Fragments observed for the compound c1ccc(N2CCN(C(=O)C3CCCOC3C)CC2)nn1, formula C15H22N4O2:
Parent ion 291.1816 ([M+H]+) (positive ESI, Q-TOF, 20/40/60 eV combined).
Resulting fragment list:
Strong: m/z 291.1823 165.1143
Medium: m/z 148.0875 122.0719 99.0808
Weak: m/z 191.0936 136.0873 127.0757 120.0558 96.0564 95.0603 83.0607 81.0700 81.0449
Collision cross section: 165.0
